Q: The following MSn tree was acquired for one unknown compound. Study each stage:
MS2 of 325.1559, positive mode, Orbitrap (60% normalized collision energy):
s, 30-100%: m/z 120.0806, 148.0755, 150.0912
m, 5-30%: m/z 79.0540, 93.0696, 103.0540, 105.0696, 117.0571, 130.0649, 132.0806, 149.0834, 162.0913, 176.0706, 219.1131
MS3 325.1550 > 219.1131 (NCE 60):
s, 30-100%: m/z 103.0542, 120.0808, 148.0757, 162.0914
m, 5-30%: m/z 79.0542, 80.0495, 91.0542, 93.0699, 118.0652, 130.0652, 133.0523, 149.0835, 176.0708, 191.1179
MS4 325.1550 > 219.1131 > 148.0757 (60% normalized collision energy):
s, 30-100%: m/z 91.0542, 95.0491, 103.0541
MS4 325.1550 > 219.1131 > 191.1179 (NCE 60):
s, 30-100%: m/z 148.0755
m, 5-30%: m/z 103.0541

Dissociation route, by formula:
C19H21N2O3+ -(C7H6O)-> C12H15N2O2+ -(C3H5NO)-> C9H10NO+
C19H21N2O3+ -(C7H6O)-> C12H15N2O2+ -(CO)-> C11H15N2O+
The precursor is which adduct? [M+H]+
Based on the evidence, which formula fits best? C19H20N2O3
Report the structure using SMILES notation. C1COc2ccccc2CN1C(=O)c1cc(=O)[nH]c2c1CCCC2
